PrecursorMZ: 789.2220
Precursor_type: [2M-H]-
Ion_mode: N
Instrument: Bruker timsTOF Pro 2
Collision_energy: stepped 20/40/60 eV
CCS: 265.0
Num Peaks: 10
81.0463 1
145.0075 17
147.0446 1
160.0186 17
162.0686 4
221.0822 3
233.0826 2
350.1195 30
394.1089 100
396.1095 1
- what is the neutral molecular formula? C17H21N3O6S
- Report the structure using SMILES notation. COc1cc2c(cc1OC)C(CC(=O)O)N(S(=O)(=O)c1ccnn1C)CC2
